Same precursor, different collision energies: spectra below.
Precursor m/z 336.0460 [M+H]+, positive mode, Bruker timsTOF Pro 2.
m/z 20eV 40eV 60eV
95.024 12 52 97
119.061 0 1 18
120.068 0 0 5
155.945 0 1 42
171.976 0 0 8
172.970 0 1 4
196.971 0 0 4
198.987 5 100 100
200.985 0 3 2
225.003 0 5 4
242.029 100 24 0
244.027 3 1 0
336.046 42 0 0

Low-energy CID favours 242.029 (C9H13BrN3+), whereas high-energy CID favours 198.987 (C7H8BrN2+).
Fragments	242.029 C9H13BrN3+; 198.987 C7H8BrN2+; 155.945 C5H3BrN+; 119.061 C7H7N2+; 95.024 C4H3N2O+
Formula	C13H14BrN5O
Smiles	O=C(c1cn[nH]c1)N1CCN(c2ccc(Br)cn2)CC1
